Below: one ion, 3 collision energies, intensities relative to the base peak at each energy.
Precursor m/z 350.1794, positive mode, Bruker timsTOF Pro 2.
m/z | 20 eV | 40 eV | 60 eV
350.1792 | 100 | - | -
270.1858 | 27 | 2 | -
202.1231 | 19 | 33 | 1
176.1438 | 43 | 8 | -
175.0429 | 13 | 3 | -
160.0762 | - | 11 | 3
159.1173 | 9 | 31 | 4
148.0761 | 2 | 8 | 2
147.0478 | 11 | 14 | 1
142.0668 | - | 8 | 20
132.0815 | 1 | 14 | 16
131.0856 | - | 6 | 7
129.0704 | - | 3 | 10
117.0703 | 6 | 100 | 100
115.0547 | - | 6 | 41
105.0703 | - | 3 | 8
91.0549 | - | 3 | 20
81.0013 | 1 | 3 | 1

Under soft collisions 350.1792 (C19H28NO3S+) leads; under hard collisions 117.0703 (C9H9+) leads.
Question: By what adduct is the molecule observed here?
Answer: [M+H]+
Question: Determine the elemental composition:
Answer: C19H27NO3S
Question: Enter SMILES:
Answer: CCCC1c2ccccc2CCN1C(=O)CC1(CS(C)(=O)=O)CC1
